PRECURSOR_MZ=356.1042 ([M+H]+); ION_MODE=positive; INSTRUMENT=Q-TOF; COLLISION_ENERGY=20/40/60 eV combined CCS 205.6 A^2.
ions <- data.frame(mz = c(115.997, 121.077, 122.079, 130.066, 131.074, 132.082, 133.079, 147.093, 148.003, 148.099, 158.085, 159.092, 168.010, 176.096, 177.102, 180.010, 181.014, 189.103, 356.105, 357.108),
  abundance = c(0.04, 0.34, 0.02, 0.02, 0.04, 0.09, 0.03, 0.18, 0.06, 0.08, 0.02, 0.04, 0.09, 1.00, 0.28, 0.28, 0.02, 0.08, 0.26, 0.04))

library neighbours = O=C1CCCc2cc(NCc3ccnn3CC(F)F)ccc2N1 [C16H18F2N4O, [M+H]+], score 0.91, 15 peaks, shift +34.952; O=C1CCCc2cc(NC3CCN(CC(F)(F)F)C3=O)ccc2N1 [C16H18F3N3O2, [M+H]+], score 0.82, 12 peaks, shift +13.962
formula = C16H16F3N3OS
fragments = 189.103 C11H13N2O+; 180.010 C6H5F3NS+; 176.096 C10H12N2O+; 168.010 C5H5F3NS+
smiles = O=C1CCCc2cc(NCc3cnc(CC(F)(F)F)s3)ccc2N1
